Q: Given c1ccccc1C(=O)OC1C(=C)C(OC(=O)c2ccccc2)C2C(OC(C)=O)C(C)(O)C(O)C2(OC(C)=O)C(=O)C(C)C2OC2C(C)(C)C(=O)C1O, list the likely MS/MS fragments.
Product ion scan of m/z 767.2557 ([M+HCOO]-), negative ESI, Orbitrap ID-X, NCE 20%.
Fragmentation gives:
121.029 100 C7H5O2-
357.133 5
339.123 5
59.013 4 C2H3O2-
417.155 3
